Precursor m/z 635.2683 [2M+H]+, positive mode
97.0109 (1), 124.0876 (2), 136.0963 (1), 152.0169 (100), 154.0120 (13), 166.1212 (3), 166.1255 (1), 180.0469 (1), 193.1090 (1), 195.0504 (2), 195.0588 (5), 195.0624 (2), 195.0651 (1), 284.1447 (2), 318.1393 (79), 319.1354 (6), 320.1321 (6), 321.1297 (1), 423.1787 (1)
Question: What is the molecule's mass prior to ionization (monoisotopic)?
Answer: 317.1310
Question: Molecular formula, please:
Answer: C15H19N5OS
Question: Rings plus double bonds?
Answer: 9
Question: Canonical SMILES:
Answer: CC(C)c1nnc2n1CCN(C(=O)c1csc(C3CC3)n1)C2
Question: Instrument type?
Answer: Bruker timsTOF Pro 2
Question: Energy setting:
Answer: 60 eV
Question: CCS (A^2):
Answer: 258.5
